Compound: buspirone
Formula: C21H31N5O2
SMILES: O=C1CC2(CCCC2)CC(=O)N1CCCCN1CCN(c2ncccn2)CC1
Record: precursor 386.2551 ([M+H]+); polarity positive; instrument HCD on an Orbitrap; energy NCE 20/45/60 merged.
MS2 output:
122.0713 999
386.2552 411
148.0870 146
152.1071 143
150.1027 120
222.1495 91
168.1022 72
265.1919 71
